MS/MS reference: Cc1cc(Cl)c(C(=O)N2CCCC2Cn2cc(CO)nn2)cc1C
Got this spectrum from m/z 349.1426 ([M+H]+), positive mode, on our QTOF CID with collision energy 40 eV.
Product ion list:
Intense (> 30 %): 167.027 / 250.100
Moderate (5–30 %): 139.032
CCS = 182.0
